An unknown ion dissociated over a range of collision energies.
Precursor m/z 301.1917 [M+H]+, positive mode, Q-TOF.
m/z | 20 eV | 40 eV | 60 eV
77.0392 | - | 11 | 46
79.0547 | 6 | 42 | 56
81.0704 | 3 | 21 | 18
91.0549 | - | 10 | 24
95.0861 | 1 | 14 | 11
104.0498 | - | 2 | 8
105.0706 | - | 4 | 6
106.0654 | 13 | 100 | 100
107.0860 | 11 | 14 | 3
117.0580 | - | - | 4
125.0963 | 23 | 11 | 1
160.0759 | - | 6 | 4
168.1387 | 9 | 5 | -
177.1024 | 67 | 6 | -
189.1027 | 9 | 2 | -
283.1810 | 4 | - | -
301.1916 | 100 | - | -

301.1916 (C18H25N2O2+) is most intense at low collision energy but is overtaken by 106.0654 (C7H8N+) at high collision energy.
Fragments	177.1024 C10H13N2O+, 125.0963 C8H13O+, 107.0860 C8H11+, 106.0654 C7H8N+, 95.0861 C7H11+, 91.0549 C7H7+, 81.0704 C6H9+, 79.0547 C6H7+
Formula	C18H24N2O2
Smiles	O=C1C(NC2CCCC3OCCC23)CCN1c1ccccc1
